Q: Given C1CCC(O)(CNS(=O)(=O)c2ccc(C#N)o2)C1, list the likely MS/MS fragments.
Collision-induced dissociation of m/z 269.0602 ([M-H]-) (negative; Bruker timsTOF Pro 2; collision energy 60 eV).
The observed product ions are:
strong | 77.965 [NO2S-] 79.005
medium | 92.014 [C5H2NO-] 65.003 [C4HO-] 143.976 [C4H2NO3S-] 108.008 63.962 [O2S-] 96.008
weak | 79.955 [O3S-] 110.024
Collision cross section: 168.9
